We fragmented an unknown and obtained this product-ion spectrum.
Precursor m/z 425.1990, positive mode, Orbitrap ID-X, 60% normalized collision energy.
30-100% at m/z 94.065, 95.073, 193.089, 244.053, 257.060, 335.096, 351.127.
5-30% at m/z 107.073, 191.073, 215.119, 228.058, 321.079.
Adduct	[M+H]+
Formula	C25H29ClN2O2
Name	Cav 2.2 blocker 1
Smiles	COc1ccccc1-n1nc(C2CC(C)(C)OC(C)(C)C2)cc1-c1ccc(Cl)cc1
